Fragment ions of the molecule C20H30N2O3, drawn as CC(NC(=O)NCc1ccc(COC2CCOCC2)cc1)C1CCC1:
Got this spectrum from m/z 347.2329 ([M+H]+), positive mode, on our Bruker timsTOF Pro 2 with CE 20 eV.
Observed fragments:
m=100.112;h=3 C6H14N+
m=120.081;h=26 C8H10N+
m=146.061;h=5 C9H8NO+
m=163.087;h=22 C9H11N2O+
m=245.166;h=100 C15H21N2O+
